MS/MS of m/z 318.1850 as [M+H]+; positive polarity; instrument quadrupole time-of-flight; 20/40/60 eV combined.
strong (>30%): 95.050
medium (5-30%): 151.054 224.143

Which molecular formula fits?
C14H27N3O3S
Precursor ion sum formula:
C14H28N3O3S+
Substructures:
tertiary amine, sulfonamide, furan
Which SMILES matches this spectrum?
N(CCN(C)C)(Cc1ccc(C)o1)S(=O)(=O)N(CC)CC
